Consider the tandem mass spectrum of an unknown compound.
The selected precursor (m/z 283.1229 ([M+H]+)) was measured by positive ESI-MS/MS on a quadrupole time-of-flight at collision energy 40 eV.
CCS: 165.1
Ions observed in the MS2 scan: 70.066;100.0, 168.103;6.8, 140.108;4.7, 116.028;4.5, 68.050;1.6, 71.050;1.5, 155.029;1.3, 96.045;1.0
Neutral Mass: 282.1150
Precursor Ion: C12H19N4O2S+
Fragments: 168.103 C9H14NO2+, 140.108 C8H14NO+, 116.028 C3H6N3S+, 70.066 C4H8N+
Diagnostic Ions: 70.066 = pyrrolinium (proline/pyrrolidine immonium)
Formula: C12H18N4O2S
Rdbe: 6
Groups: amide; pyrrolidine
Smiles: CCCC(=O)N1CCCC1C(=O)Nc1nc(C)ns1
Name: 1-butanoyl-N-(3-methyl-1,2,4-thiadiazol-5-yl)pyrrolidine-2-carboxamide
